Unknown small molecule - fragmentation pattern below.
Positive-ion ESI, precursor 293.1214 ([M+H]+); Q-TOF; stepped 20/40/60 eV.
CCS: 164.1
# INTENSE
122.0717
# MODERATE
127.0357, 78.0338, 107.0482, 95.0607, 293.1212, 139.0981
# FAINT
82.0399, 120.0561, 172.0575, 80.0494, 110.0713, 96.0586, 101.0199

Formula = C14H14F2N4O
Smiles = O=C(Cc1cccc(F)c1F)NC1(c2nnc[nH]2)CCC1
